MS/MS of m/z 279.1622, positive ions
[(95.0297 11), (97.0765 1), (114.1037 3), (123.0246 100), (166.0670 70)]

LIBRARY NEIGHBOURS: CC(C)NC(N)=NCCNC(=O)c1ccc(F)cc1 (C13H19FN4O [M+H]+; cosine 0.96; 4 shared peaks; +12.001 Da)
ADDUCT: [M+H]+
NEUTRAL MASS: 278.1543
CANDIDATE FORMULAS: C14H19FN4O (+2.3 ppm), C14H22N4S (-5.7 ppm), C9H19F5N4 (+7.0 ppm), C11H23FN4OS (-9.8 ppm); 15 CHNOPSFCl formulas within 10 ppm
FORMULA: C14H19FN4O
PRECURSOR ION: C14H20FN4O+
FRAGMENTS: 166.0670 C9H9FNO+; 123.0246 C7H4FO+; 95.0297 C6H4F+
SMILES: O=C(NCCN=C(N)NCC(=C)C)c1ccc(F)cc1
INSTRUMENT: Bruker timsTOF Pro 2
COLLISION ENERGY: 40 eV
CCS: 169.2
